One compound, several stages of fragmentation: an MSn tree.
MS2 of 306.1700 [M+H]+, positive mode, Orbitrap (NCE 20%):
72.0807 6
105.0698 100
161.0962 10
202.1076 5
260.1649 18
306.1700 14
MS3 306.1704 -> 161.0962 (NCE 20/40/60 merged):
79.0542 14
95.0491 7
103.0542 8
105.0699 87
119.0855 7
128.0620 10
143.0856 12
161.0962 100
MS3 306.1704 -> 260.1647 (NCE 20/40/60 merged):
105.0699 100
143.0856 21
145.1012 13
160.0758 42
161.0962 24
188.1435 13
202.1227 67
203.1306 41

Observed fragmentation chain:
C17H24NO4+ -(C6H11NO3)-> C11H13O+
C17H24NO4+ -(CH2O2)-> C16H22NO2+
Question: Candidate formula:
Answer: C17H23NO4
Question: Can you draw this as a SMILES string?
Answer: CCCN(Cc1ccc(C)cc1)C(=O)C1CCC(C(=O)O)O1
